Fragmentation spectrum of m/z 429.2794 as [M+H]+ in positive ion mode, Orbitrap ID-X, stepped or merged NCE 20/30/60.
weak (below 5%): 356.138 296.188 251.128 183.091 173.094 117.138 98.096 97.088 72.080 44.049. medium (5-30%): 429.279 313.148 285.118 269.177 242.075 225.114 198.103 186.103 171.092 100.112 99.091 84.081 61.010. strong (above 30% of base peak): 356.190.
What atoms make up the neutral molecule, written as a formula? C23H36N6S
Structure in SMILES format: CCN(CC)CCNC(=S)Nc1ccc2nc(N3CCN(CC)CC3)cc(C)c2c1
Compound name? D-I03
